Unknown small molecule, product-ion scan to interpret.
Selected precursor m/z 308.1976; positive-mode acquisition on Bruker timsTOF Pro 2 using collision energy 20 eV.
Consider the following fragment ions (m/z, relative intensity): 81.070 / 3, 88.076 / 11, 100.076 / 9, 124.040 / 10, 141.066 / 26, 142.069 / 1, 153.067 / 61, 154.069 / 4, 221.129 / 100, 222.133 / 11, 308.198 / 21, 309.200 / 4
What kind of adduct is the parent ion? [M+H]+
Major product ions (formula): 221.129 C12H17N2O2+; 153.067 C7H9N2O2+; 141.066 C6H9N2O2+; 124.040 C6H6NO2+; 100.076 C5H10NO+; 88.076 C4H10NO+; 81.070 C6H9+
Give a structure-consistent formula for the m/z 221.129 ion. C12H17N2O2+
Identify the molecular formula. C16H25N3O3
Structure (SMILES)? CCc1nc(C(=O)N2CCC(C)(N3CCOCC3)CC2)co1
